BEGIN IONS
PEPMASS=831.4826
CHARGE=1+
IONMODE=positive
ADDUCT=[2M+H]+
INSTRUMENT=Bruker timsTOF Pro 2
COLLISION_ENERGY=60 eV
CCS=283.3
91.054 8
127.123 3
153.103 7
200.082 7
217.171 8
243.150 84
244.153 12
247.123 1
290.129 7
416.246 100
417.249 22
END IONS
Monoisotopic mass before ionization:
415.2372
Formula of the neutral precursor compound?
C25H29N5O
Q: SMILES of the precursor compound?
Cn1cc(NC(=O)N2CCC3(CCN(Cc4ccccc4)C3)C2)c(-c2ccccc2)n1
Name:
7-benzyl-N-(1-methyl-3-phenyl-1H-pyrazol-4-yl)-2,7-diazaspiro[4.4]nonane-2-carboxamide
